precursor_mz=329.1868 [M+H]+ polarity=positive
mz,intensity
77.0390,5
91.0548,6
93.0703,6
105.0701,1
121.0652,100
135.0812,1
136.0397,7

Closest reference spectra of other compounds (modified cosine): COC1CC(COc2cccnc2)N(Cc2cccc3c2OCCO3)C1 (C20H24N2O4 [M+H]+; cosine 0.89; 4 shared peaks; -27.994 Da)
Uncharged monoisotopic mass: 328.1787
Deduce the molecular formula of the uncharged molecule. C19H24N2O3
Notable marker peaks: 91.0548 = benzyl/tropylium; 77.0390 = phenyl
Write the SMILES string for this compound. c1c(C)ccc(CNC(=O)c2c[nH]c(C)cc2=O)c1OC(C)CC
Instrument: Bruker timsTOF Pro 2
Energy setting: 40 eV
Collision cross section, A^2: 185.8
